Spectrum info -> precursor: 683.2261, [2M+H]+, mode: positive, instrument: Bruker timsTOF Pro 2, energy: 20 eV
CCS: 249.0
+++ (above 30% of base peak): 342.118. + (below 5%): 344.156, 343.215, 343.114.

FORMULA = C14H14F3N5O2
